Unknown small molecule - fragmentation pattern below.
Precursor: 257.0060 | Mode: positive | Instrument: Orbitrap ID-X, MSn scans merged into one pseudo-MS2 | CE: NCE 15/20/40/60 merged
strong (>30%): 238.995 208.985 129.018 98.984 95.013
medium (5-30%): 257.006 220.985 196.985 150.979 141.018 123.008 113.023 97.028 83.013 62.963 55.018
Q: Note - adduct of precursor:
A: [M+H]+
Q: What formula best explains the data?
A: C6H9O9P
Q: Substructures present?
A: lactone; alcohol; phosphate
Q: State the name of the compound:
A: L-Ascorbic acid 2-phosphate
Q: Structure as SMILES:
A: O=C1OC(C(O)CO)C(O)=C1OP(=O)(O)O
